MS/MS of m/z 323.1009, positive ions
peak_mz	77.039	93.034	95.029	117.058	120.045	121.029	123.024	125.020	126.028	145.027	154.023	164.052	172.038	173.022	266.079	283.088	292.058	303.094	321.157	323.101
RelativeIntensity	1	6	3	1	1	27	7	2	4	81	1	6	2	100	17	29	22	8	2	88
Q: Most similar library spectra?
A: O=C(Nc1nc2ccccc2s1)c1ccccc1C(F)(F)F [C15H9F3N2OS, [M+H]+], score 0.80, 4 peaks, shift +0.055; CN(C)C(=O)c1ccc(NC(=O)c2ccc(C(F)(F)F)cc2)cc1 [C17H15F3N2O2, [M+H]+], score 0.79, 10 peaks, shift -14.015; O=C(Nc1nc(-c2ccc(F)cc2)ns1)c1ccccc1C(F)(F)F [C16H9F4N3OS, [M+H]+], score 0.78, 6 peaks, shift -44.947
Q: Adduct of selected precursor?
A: [M+H]+
Q: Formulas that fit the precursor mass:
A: C16H13F3N2O2 (+2.2 ppm), C15H18ClF3O2 (-3.5 ppm), C13H14N4O6 (+7.1 ppm), C9H18F4N4S2 (+8.5 ppm); 73 CHNOPSFCl formulas within 10 ppm
Q: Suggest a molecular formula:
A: C16H13F3N2O2
Q: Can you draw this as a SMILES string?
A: CNC(=O)c1ccc(NC(=O)c2ccc(C(F)(F)F)cc2)cc1
Q: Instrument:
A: Bruker timsTOF Pro 2
Q: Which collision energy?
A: stepped 20/40/60 eV
Q: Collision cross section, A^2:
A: 179.9
